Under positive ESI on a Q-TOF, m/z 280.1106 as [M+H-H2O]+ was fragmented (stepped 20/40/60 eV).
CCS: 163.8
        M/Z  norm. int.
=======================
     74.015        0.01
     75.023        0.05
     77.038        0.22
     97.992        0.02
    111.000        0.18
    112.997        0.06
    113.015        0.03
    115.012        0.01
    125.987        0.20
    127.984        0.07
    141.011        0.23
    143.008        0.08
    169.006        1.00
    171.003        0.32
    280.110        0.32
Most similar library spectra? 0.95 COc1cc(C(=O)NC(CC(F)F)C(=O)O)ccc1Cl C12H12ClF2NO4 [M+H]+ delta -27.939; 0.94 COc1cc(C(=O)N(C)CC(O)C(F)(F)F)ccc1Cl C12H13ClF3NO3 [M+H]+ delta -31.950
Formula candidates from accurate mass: C15H20ClNO3 (+2.4 ppm), C13H16FN3O4 (+4.7 ppm), C18H16FNO2 (-8.8 ppm); 32 CHNOPSFCl formulas within 10 ppm
Composition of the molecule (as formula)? C15H20ClNO3
Any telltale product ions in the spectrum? 77.038 = phenyl
Output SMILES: COc1cc(C(=O)N2CCCC2C(C)(C)O)ccc1Cl
